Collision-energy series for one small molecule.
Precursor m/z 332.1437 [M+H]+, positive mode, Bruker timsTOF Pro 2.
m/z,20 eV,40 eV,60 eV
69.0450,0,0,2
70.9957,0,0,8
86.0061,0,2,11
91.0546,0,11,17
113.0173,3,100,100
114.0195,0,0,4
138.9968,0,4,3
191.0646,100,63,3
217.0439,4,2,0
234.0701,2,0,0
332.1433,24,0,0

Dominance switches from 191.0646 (C10H11N2S+) to 113.0173 (C4H5N2S+) across the collision energy range.
- Fragmentation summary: 191.0646 C10H11N2S+; 113.0173 C4H5N2S+; 91.0546 C7H7+; 86.0061 C3H4NS+
- Molecular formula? C17H21N3O2S
- Give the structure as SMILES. O=C(Nc1nc(Cc2ccccc2)cs1)NC1CCC(O)CC1
